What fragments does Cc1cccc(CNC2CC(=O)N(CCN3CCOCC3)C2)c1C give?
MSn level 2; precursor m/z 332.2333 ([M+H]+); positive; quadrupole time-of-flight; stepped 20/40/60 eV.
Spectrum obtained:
119.086 100 C9H11+
332.234 98 C19H30N3O2+
245.166 24 C15H21N2O+
91.055 12 C7H7+
110.061 9 C6H8NO+
212.140 7 C10H18N3O2+
127.087 6 C6H11N2O+
117.071 5 C9H9+
CCS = 179.5
